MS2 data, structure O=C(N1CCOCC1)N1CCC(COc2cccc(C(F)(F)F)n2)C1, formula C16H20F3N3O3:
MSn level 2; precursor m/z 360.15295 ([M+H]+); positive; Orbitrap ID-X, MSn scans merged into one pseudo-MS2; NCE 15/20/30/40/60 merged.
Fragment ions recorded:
42.03383	16	C2H4N+
67.05409	9	C5H7+
70.02861	85	C3H4NO+
110.05994	22	C6H8NO+
114.05484	98	C5H8NO2+
124.03917	3	C6H6NO2+
143.08144	4	C6H11N2O2+
164.03170	5	C6H5F3NO+
197.12842	100	C10H17N2O2+
273.08477	23	C12H12F3N2O2+
360.15296	10	C16H21F3N3O3+
